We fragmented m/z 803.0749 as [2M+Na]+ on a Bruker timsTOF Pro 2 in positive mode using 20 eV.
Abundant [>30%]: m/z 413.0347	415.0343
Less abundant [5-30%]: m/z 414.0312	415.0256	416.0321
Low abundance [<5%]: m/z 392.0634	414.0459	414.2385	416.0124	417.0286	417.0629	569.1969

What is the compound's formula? C18H15ClN2O4S. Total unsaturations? 12.
